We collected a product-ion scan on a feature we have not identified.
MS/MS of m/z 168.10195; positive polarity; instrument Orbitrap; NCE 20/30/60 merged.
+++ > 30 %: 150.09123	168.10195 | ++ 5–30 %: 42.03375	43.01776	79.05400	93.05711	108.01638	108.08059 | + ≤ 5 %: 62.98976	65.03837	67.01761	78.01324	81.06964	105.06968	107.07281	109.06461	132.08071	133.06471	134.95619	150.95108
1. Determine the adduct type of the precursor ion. [M+H]+
2. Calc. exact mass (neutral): 167.0946
3. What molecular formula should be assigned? C9H13NO2
4. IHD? 4
5. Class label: Hydropyridines
6. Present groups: ketone
7. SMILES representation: CC(=O)C1=C(C)NC(C)CC1=O
